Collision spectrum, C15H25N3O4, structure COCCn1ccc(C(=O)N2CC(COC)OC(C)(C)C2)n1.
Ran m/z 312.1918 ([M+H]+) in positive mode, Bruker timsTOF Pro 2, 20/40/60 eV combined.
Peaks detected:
strong (>30%): 153.067 [C7H9N2O2+] 312.192 [C15H26N3O4+]
medium (5-30%): 84.082 [C5H10N+] 95.025 [C4H3N2O+] 142.124 [C8H16NO+] 197.129 240.135 [C11H18N3O3+] 241.127 280.167 [C14H22N3O3+] 294.182 [C15H24N3O3+]
weak (<5%): 110.098 [C7H12N+] 121.040 [C6H5N2O+] 179.119
Collision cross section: 175.2
